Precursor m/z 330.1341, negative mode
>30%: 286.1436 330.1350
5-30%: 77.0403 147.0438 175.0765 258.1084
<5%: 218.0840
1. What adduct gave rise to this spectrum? [M-H]-
2. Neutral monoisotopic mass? 331.1420
3. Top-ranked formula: C18H21NO5
4. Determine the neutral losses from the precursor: CO2 (carbon dioxide) to 286.1436
5. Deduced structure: O=C(O)C1CCCN(C(=O)C2CC2c2ccc3c(c2)OCCO3)C1
6. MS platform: Bruker timsTOF Pro 2
7. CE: 20/40/60 eV combined
8. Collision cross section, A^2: 191.7
